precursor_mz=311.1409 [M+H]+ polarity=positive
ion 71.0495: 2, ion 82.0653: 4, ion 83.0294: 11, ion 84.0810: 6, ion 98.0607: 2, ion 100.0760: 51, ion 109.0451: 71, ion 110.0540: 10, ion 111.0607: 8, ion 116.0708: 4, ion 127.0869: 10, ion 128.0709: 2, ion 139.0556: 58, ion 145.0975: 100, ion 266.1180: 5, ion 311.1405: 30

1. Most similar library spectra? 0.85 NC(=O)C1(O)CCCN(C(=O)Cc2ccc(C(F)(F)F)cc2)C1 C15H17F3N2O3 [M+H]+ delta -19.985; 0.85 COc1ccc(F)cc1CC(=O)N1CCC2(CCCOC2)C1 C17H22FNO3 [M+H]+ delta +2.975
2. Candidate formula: C15H19FN2O4
3. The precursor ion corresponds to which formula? C15H20FN2O4+
4. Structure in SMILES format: COc1ccc(F)cc1CC(=O)N1CCCC(O)(C(N)=O)C1
5. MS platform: Bruker timsTOF Pro 2
6. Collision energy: stepped 20/40/60 eV
7. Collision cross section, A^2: 167.2
